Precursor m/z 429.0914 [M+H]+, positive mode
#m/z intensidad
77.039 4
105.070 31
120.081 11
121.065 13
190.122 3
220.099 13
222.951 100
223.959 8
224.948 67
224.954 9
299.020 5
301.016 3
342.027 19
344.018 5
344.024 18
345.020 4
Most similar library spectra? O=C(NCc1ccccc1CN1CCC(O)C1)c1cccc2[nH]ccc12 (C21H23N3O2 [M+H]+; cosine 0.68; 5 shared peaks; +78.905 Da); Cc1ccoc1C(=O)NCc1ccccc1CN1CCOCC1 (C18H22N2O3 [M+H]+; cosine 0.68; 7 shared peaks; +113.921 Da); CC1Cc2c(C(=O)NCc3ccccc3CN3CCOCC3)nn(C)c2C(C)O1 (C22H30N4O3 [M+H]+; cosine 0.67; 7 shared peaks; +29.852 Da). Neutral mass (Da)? 428.0848. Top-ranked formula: C20H21BrN4O2. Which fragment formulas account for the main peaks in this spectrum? 342.027 C16H13BrN3O+, 223.959 C8H5BrN2O+, 222.951 C8H4BrN2O+, 190.122 C12H16NO+, 120.081 C8H10N+, 105.070 C8H9+, 77.039 C6H5+. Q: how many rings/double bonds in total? 12. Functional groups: amide, tertiary amine, benzene ring, morpholine, imidazole, aryl bromide. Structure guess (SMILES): O=C(NCc1cccc(CN2CCOCC2)c1)c1cc(Br)cc2[nH]cnc12. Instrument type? Bruker timsTOF Pro 2. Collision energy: 40 eV. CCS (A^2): 189.0.
